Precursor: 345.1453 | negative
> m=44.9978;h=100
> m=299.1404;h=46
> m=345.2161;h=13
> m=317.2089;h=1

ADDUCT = [M+HCOO]-
CANDIDATE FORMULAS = C17H20N2O3 (-1.0 ppm), C13H24F3O2P (+1.7 ppm), C10H17FN8O2 (+4.2 ppm), C17H23ClF2 (+4.9 ppm); 17 CHNOPSFCl formulas within 5 ppm
FORMULA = C17H20N2O3
FRAGMENTS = 299.1404 C17H19N2O3-
GROUPS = amide; methoxy; benzene ring; pyridine
NAME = N-(3-methoxy-4-propoxybenzyl)nicotinamide
SMILES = CCCOc1ccc(CNC(=O)c2cccnc2)cc1OC
INSTRUMENT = Orbitrap ID-X
COLLISION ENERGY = NCE 15%
